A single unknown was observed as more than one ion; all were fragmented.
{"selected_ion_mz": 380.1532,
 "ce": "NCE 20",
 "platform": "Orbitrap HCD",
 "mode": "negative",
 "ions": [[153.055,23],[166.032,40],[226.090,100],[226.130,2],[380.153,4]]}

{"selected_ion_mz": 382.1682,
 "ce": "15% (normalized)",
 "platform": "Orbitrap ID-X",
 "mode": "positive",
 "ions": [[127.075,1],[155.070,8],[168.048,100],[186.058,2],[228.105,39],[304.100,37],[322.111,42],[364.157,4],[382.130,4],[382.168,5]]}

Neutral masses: 381.1605 from 380.1532 as [M-H]-; 381.1609 from 382.1682 as [M+H]+.
1. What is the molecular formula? C19H27NO5S
2. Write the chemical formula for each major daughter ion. from the [M-H]- precursor, 226.090 C11H16NO2S-; 166.032 C8H8NOS-; 153.055 C8H9O3-
3. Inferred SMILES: Cc1sc(NC(=O)C2CCCCC2C(=O)O)c(C(=O)OC(C)C)c1CC
